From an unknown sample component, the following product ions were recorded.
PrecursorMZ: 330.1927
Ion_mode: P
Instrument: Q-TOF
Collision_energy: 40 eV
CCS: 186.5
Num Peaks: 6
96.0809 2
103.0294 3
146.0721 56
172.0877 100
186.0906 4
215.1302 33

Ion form [M+H]+; neutral M computed as 330.1927 - 1.0073 = 329.1854.
Accurate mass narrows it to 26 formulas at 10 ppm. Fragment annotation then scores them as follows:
C17H23N5O2 +0.8 ppm, 100%
C14H24FN5O3 -2.7 ppm, 96%
C9H27N7O4S +2.7 ppm, 69%
Fragment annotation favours C17H23N5O2, with a +0.8 ppm error and RDBE of 9.
Fragment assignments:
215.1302 C12H15N4+, loss of C5H9NO2
172.0877 C10H10N3+, loss of C7H14N2O2
146.0721 C8H8N3+, loss of C9H16N2O2
103.0294 C6H3N2+, loss of C11H21N3O2
Everything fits 2-{4-[1-(morpholin-4-yl)-1-oxopropan-2-yl]piperazin-1-yl}pyridine-4-carbonitrile, C17H23N5O2, SMILES CC(C(=O)N1CCOCC1)N1CCN(c2cc(C#N)ccn2)CC1.
